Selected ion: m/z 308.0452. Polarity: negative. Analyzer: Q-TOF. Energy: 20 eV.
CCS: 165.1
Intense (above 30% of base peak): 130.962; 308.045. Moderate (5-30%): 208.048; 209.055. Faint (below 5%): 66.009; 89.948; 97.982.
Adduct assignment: [M-H]-
Main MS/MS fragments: 209.055 C10H10FN2S-, 208.048 C10H9FN2S-, 130.962 C2HN3S2-, 97.982 C2N3S-
What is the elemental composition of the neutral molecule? C12H12FN5S2
Sum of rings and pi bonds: 9
SMILES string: CCn1c(CSc2nnc(N)s2)nc2cc(F)ccc21
